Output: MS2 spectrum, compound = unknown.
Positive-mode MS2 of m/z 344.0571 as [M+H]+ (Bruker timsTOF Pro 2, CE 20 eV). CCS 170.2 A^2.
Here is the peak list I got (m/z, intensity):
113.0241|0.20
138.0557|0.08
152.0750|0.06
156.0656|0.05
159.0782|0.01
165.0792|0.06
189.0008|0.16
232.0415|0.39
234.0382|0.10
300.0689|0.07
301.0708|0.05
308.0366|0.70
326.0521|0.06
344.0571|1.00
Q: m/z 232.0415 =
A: C9H12Cl2N3+
Q: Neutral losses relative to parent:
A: H4O2 (two waters) to 308.0366
Q: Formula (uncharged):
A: C14H15Cl2N3O3
Q: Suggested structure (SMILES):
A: O=C(O)C1(C(=O)N2CCN(c3ncc(Cl)cc3Cl)CC2)CC1
